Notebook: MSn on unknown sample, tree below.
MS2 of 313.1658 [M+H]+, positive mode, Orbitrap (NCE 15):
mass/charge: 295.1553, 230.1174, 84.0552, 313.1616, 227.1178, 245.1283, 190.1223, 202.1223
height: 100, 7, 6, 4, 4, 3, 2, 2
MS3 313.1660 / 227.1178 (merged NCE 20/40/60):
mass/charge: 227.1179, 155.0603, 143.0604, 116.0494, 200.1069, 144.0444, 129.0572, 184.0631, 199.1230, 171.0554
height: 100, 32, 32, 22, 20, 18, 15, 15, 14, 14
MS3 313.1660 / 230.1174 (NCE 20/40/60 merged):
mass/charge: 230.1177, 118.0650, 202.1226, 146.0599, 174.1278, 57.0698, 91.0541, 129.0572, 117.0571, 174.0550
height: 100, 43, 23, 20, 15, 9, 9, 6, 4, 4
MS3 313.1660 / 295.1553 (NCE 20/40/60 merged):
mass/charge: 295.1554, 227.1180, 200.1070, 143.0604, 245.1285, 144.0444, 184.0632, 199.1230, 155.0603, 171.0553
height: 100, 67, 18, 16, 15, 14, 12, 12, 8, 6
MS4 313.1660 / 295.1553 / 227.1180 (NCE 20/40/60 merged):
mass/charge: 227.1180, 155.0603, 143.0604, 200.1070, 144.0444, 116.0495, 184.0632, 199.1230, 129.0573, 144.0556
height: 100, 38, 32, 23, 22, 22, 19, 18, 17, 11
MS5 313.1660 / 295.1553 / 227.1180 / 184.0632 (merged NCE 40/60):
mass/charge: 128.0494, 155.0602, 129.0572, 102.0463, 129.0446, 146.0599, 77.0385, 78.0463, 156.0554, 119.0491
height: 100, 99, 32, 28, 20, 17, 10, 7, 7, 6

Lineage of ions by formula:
C17H21N4O2+, minus C3H6N2O gives C14H15N2O+
C17H21N4O2+, minus C3H5N3 gives C14H16NO2+
C17H21N4O2+, minus H2O gives C17H19N4O+, minus C3H4N2 gives C14H15N2O+, minus C3H7 gives C11H8N2O+
What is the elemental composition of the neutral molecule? C17H20N4O2. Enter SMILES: CC(C)Cn1ccc2c(OCC(=O)Nc3ccn[nH]3)cccc21. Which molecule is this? 2-((1-isobutyl-1H-indol-4-yl)oxy)-N-(1H-pyrazol-3-yl)acetamide.
